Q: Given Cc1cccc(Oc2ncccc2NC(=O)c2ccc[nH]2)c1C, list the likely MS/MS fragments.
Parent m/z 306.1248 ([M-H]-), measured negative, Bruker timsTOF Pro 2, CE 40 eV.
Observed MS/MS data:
106.067 5
108.033 47 [C5H4N2O-]
121.066 100 [C8H9O-]
184.052 38 [C10H6N3O-]
213.104 48 [C13H13N2O-]
Ion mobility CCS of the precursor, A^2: 176.0
